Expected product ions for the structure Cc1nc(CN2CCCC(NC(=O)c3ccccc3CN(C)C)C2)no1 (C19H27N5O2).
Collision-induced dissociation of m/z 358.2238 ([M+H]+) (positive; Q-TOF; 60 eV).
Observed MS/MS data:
add_peak(162.0918, 36.3) [C10H12NO+] | add_peak(138.1028, 11.3) [C7H12N3+] | add_peak(119.0495, 100.0) [C8H7O+] | add_peak(98.0968, 9.0) [C6H12N+] | add_peak(96.0809, 59.2) [C6H10N+] | add_peak(94.0655, 4.8) [C6H8N+] | add_peak(91.0545, 79.1) [C7H7+] | add_peak(84.0804, 7.4) [C5H10N+]
Ion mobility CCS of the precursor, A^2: 189.1
